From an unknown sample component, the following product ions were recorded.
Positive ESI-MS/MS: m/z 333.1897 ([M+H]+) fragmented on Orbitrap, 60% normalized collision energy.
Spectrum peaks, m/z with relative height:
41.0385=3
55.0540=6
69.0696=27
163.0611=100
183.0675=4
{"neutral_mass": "332.1824", "fragments": "183.0675 C7H8FN4O+, 69.0696 C5H9+, 55.0540 C4H7+, 41.0385 C3H5+", "formula": "C15H23F3N4O", "groups": "urea, pyrazole, trifluoromethyl", "smiles": "CC(C1CCCCC1)N(C)C(=O)Nc1cn(C)nc1C(F)(F)F"}
